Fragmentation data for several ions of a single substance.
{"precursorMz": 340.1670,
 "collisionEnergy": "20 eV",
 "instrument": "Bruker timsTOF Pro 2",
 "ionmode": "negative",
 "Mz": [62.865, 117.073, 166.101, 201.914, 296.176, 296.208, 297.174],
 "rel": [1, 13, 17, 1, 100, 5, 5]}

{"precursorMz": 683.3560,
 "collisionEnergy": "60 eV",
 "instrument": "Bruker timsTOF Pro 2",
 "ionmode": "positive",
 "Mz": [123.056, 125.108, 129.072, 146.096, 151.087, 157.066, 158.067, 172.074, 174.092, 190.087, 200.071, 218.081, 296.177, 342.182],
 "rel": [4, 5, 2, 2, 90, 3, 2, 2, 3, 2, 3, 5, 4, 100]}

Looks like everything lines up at 341.1743 from 340.1670 as [M-H]-, 341.1744 from 683.3560 as [2M+H]+ neutral.
Give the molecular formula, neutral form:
C19H23N3O3
Key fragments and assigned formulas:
from the [M-H]- precursor, 296.176 C18H22N3O-, 166.101 C8H12N3O-, 117.073 C9H9-
Give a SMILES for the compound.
CCn1nc(C)c(C(=O)N2CCC(C(=O)O)(c3ccccc3)C2)c1C
